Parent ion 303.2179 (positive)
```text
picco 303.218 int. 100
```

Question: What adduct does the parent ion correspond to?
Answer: [M+H]+
Question: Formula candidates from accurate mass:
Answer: C17H26N4O (-0.1 ppm), C14H27FN4O2 (-3.9 ppm), C12H26F4N4 (+4.2 ppm), C16H30O5 (+4.3 ppm), C10H23FN10 (+5.0 ppm); 6 CHNOPSFCl formulas within 5 ppm
Question: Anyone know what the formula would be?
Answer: C17H26N4O
Question: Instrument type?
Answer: Orbitrap ID-X
Question: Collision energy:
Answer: 20% (normalized)
